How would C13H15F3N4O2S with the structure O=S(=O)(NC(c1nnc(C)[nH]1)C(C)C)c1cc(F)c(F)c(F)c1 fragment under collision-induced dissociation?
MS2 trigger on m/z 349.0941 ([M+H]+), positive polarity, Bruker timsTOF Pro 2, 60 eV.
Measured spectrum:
80.0489 6
80.0522 4
81.0459 7
82.0524 32
82.0648 6
84.0565 5 C3H6N3+
96.0560 99 C4H6N3+
97.0633 100
110.0715 74
122.0728 8
123.0796 58
138.1032 90
CCS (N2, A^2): 176.6
